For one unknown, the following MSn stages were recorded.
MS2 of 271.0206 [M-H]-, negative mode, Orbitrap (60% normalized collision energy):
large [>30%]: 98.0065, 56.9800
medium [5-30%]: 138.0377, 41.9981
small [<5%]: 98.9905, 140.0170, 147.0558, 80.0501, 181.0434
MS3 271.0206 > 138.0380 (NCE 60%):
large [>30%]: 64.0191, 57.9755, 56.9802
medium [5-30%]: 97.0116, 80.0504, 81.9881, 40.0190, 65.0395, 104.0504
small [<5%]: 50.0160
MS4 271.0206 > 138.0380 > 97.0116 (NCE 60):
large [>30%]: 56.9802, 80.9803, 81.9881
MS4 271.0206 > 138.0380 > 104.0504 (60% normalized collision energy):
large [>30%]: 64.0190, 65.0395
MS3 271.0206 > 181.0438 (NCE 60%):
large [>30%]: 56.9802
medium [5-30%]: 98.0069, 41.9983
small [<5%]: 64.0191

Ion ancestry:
C10H11N2O3S2- -(C2H2O2S)-> C8H9N2OS-
{"formula": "C10H12N2O3S2", "smiles": "C(=O)(O)C1(NC(=O)c2csc(C)n2)CCSC1"}
